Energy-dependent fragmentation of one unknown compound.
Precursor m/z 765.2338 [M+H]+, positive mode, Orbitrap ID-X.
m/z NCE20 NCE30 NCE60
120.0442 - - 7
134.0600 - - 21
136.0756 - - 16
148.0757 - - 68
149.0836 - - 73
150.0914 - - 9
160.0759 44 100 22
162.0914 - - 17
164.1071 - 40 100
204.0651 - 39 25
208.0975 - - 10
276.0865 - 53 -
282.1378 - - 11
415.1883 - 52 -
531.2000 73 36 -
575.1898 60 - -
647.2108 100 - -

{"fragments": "647.2108 C30H35N2O14+; 276.0865 C14H14NO5+; 208.0975 C11H14NO3+; 204.0651 C11H10NO3+", "formula": "C34H40N2O18", "class": "Amino acids, peptides, and analogues", "smiles": "C(OC(C)=O)OC(=O)CN(CC(=O)OCOC(C)=O)c1ccccc1OCCOc1ccccc1N(CC(=O)OCOC(C)=O)CC(=O)OCOC(C)=O", "name": "Bapta-am"}
